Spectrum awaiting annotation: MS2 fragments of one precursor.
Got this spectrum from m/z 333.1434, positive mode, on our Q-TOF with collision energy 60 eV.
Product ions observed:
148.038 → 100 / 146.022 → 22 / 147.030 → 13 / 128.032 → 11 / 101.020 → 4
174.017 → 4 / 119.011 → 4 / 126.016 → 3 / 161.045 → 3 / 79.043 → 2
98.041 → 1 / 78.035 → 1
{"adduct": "[M+H]+", "neutral_mass": "332.1348", "precursor_ion": "C15H20F3N2O3+", "fragments": "174.017 C7H3F3NO+; 148.038 C6H5F3N+; 147.030 C6H4F3N+; 146.022 C6H3F3N+", "formula": "C15H19F3N2O3", "name": "6-(methoxymethyl)-2,2-dimethyl-4-[3-(trifluoromethyl)pyridine-4-carbonyl]morpholine", "smiles": "COCC1CN(C(=O)c2ccncc2C(F)(F)F)CC(C)(C)O1"}
